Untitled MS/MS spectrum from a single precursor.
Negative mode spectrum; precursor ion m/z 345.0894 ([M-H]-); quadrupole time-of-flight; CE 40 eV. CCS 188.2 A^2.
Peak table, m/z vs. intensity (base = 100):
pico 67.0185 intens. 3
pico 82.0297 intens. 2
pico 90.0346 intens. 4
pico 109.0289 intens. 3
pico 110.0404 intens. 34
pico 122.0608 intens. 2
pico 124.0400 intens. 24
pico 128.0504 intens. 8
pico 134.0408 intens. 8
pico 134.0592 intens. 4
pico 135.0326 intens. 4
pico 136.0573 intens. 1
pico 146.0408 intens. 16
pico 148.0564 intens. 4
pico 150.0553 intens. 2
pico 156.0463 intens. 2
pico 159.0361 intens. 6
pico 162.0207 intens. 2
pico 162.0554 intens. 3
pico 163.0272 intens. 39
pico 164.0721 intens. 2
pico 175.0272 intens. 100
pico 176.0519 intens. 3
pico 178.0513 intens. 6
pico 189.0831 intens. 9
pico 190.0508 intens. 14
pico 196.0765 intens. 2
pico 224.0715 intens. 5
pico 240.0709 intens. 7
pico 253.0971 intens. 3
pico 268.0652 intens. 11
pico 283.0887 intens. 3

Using [M-H]-, the arithmetic 345.0894 + 1.0073 gives 346.0967 Da for M.
100 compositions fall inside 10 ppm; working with C17H15FN2O5 (+0.5 ppm; RDBE 11).
Diagnostic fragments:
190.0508 C10H8NO3-, loss of C7H6FNO2
189.0831 C11H10FN2-, loss of C6H4O5
175.0272 C9H5NO3-, loss of C8H9FNO2
163.0272 C8H5NO3-, loss of C9H9FNO2
146.0408 C9H5FN-, loss of C8H9NO5
134.0408 C8H5FN-, loss of C9H9NO5
128.0504 C9H6N-, loss of C8H8FNO5
124.0400 C6H6NO2-, loss of C11H8FNO3
110.0404 C6H5FN-, loss of C11H9NO5
Note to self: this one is CN(C(=O)c1ccc(C(=O)O)o1)C1CCN(c2ccccc2F)C1=O, C17H15FN2O5.
